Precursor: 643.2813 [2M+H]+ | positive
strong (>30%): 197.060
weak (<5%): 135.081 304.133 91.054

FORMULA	C20H19NO3
PRECURSOR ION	C40H39N2O6+
GROUPS	amide, alcohol, benzene ring, piperidine, alkyne
SMILES	C#CC1(O)CCN(C(=O)c2ccccc2Oc2ccccc2)CC1
INSTRUMENT	Bruker timsTOF Pro 2
COLLISION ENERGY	60 eV
CCS	251.4
